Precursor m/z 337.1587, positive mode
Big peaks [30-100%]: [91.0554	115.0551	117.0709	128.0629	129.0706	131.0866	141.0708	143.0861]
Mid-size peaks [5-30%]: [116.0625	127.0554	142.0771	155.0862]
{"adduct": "[M+H]+", "formula": "C17H24N2O3S", "diagnostic_ions": "91.0554 = benzyl/tropylium", "smiles": "CNS(=O)(=O)CC(=O)N1CCCC1C1CCCc2ccccc21", "instrument": "Bruker timsTOF Pro 2", "collision_energy": "60 eV", "ccs": "172.8"}
